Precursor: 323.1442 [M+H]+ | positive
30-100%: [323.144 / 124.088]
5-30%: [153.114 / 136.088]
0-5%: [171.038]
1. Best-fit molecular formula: C16H20ClFN4
2. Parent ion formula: C16H21ClFN4+
3. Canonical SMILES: CCC(NCc1nnc2n1CCCC2)c1cccc(Cl)c1F
4. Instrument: Bruker timsTOF Pro 2
5. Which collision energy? 20 eV
6. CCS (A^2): 167.1
